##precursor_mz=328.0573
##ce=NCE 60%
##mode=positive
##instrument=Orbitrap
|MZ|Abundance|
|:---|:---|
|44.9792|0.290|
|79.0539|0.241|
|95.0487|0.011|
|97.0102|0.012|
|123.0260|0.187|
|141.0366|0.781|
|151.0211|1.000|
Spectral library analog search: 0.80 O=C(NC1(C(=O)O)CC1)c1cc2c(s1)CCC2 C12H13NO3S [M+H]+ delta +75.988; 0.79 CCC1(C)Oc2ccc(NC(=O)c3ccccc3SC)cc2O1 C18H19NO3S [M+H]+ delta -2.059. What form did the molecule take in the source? [M+H]+. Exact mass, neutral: 327.0500. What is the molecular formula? C16H13N3OS2. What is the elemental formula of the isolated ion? C16H14N3OS2+. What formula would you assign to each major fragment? 151.0211 C8H7OS+; 123.0260 C7H7S+; 79.0539 C6H7+; 44.9792 CHS+. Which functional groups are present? amide, thioether, benzene ring, pyridine, thiazole. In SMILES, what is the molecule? N(C(=O)c1cccc(SC)c1)c1nc(-c2ccccn2)cs1.
